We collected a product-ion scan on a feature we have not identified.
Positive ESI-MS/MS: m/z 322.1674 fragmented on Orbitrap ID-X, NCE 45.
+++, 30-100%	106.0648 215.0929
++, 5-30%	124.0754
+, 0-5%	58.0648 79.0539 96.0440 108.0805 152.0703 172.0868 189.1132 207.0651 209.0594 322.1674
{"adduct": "[M+H]+", "precursor_ion": "C18H20N5O+", "fragments": "215.0929 C11H11N4O+; 106.0648 C7H8N+; 79.0539 C6H7+", "formula": "C18H19N5O", "groups": "amide; benzene ring; pyridine", "smiles": "CCc1cccnc1C(=O)Nc1cccc(-c2nnc(C)n2C)c1"}
